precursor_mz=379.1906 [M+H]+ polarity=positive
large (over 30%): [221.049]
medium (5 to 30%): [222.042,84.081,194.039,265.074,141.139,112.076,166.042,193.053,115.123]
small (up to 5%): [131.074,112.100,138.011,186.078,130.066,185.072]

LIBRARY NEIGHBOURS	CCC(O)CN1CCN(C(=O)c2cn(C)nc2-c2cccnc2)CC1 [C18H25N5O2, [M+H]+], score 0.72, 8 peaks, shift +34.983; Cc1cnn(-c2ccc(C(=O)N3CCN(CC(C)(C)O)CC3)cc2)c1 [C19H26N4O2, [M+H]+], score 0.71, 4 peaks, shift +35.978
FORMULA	C19H27ClN4O2
FRAGMENTS	265.074 C13H14ClN2O2+; 221.049 C11H10ClN2O+; 194.039 C10H9ClNO+; 141.139 C8H17N2+; 84.081 C5H10N+
SMILES	CCN1CCN(CCNC(=O)C2CCN(c3cccc(Cl)c3)C2=O)CC1
INSTRUMENT	Bruker timsTOF Pro 2
COLLISION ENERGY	60 eV
CCS	185.2
